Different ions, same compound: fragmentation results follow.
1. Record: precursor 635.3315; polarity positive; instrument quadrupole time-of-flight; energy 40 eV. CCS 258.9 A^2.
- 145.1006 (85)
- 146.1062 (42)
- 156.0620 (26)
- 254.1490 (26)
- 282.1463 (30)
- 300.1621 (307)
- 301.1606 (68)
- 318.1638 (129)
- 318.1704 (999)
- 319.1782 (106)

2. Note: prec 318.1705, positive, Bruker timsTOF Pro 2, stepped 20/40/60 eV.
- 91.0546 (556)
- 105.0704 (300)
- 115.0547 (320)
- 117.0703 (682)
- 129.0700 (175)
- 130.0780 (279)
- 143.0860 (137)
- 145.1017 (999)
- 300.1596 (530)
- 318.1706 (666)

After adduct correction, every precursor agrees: 317.1621 from 635.3315 as [2M+H]+; 317.1632 from 318.1705 as [M+H]+.
{"formula": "C18H23NO4", "fragments": "from the [2M+H]+ precursor, 318.1704 C18H24NO4+; 300.1621 C18H22NO3+; 282.1463 C18H20NO2+; 145.1006 C11H13+", "smiles": "CC1(c2ccccc2)CC(NC(=O)C2=CC(O)C(O)C(O)C2)C1"}
